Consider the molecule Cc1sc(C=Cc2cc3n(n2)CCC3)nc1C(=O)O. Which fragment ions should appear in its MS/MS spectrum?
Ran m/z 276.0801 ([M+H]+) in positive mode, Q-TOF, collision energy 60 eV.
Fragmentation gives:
129.0459; 39 / 131.0602; 47 "C8H7N2+" / 132.0705; 47 / 134.0177; 68 / 155.0587; 31 / 159.0940; 47 / 177.0521; 100
